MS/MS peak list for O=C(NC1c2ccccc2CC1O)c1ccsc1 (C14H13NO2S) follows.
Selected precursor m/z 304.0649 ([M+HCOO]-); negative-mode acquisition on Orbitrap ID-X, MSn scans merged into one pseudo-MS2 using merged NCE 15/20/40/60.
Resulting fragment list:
STRONG (30-100%) at m/z 41.9984, 44.9978, 82.9960, 230.0644, 240.0488, 258.0592.
MEDIUM (5-30%) at m/z 56.9803, 118.0663, 126.0019, 128.0506, 146.0612, 156.0455, 197.0430, 206.0610.
WEAK (0-5%) at m/z 60.9753, 110.9910, 113.0068, 174.0561, 187.0587.
